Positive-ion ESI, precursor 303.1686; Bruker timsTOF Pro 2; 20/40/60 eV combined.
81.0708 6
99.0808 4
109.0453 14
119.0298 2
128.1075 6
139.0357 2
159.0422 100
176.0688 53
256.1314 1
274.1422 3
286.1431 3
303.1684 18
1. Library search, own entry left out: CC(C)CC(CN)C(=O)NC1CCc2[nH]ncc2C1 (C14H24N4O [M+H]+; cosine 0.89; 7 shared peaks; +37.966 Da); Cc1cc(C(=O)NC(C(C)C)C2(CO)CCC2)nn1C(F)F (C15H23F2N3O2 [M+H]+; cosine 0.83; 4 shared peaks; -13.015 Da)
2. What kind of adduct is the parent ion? [M+H]+
3. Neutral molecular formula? C15H21F3N2O
4. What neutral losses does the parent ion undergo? H3N (ammonia) to 286.1431
5. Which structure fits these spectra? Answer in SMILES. CC(C)CC(CN)C(=O)NCc1ccc(C(F)(F)F)cc1
6. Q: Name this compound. 2-(aminomethyl)-4-methyl-N-{[4-(trifluoromethyl)phenyl]methyl}pentanamide
